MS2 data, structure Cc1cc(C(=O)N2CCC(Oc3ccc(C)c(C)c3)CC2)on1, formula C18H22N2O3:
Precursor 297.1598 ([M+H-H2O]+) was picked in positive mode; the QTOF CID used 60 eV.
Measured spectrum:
# INTENSE [> 30 %]
80.0493 [C5H6N+] 91.0546 [C7H7+] 92.0497 [C6H6N+] 105.0703 [C8H9+] 115.0545 [C9H7+] 117.0701 [C9H9+] 129.0700 [C10H9+] 130.0778 [C10H10+] 136.0397 [C7H6NO2+]
# MODERATE [5–30 %]
67.0179 [C4H3O+] 77.0386 [C6H5+] 103.0549 [C8H7+] 108.0449 [C6H6NO+] 128.0623 [C10H8+] 135.0554 [C7H7N2O+] 145.1013 [C11H13+]
Ion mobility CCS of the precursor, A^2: 172.1
